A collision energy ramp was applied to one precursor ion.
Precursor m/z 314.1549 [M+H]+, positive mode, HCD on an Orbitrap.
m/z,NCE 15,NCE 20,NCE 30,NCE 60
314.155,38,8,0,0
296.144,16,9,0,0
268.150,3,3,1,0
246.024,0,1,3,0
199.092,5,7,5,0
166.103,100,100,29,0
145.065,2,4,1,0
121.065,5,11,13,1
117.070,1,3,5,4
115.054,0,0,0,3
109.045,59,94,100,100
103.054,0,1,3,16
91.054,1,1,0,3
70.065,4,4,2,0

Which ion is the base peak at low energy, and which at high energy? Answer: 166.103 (C10H13FN+) and 109.045 (C7H6F+), respectively.
Formula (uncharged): C19H20FNO2. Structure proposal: O=C(C(CO)c1ccccc1)N(Cc1ccccc1F)C1CC1.
